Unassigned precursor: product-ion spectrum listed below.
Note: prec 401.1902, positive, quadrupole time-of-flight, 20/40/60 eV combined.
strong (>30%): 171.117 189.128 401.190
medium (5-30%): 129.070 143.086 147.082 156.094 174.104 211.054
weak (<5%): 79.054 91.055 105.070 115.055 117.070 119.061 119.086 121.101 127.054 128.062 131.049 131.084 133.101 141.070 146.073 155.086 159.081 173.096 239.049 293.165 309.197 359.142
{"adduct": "[M+H]+", "formula": "C22H28N2O3S", "name": "N-[4-(1,1-dioxo-1lambda6,2-thiazolidin-2-yl)phenyl]-2,4-bis(propan-2-yl)benzamide", "smiles": "CC(C)c1ccc(C(=O)Nc2ccc(N3CCCS3(=O)=O)cc2)c(C(C)C)c1"}
